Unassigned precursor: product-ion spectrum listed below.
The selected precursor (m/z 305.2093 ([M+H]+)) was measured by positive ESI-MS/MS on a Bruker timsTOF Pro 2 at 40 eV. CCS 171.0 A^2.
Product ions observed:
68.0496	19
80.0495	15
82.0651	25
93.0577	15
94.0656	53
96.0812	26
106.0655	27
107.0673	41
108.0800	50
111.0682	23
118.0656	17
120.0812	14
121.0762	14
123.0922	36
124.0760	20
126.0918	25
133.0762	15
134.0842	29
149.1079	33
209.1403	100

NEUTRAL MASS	304.2012
FRAGMENTS	209.1403 C10H17N4O+; 108.0800 C7H10N+; 94.0656 C6H8N+
FORMULA	C15H24N6O
GROUPS	methoxy, tertiary amine, pyrrolidine, pyrazole
SMILES	COC1CN(CCn2nc(C)cc2C)CC1c1cn(C)nn1
